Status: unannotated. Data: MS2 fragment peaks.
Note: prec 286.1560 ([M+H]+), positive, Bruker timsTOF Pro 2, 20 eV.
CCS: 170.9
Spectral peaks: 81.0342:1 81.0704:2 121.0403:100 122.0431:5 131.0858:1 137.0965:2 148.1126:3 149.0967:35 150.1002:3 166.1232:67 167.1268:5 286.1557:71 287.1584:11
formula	C16H19N3O2
smiles	CC1CCN(C(=O)Nc2cccnc2)C(c2ccco2)C1
